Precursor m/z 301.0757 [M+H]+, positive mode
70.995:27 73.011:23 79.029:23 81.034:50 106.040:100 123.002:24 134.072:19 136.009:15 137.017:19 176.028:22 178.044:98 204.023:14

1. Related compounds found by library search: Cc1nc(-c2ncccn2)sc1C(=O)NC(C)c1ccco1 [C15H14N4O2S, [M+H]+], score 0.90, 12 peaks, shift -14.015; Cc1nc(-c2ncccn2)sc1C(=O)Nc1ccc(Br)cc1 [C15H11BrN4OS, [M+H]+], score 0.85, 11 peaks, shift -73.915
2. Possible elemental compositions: C14H12N4O2S (+1.1 ppm), C11H10F2N4O4 (+4.7 ppm), C16H10F2N2O2 (-8.7 ppm); 52 CHNOPSFCl formulas within 10 ppm
3. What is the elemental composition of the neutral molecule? C14H12N4O2S
4. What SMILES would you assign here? Cc1nc(-c2ncccn2)sc1C(=O)NCc1ccco1
5. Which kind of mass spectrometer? Bruker timsTOF Pro 2
6. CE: 60 eV
7. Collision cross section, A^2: 168.8
